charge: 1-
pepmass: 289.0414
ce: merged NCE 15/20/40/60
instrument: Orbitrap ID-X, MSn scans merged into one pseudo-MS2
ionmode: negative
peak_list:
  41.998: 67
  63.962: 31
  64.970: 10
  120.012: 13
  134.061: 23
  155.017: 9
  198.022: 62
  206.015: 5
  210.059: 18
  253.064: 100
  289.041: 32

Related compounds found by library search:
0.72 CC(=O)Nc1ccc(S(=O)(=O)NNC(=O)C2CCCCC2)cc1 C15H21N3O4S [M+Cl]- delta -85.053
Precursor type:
[M+Cl]-
Q: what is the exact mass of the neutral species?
254.0725
Formula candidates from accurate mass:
C10H16ClFO4 (-0.5 ppm), C11H14N2O3S (-2.0 ppm), C12H15O4P (+4.7 ppm); 14 CHNOPSFCl formulas within 5 ppm
Which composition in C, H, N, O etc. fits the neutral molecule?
C11H14N2O3S
Formula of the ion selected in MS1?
C11H14ClN2O3S-
Peak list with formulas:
253.064 C11H13N2O3S-, 198.022 C8H8NO3S-, 134.061 C8H8NO-, 63.962 O2S-, 41.998 CNO-
Which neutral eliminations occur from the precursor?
ClH (hydrogen chloride) to 253.064
Marker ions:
41.998 = cyanate
Please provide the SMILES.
Cc1ccc(S(=O)(=O)NC2CC2)cc1C(N)=O
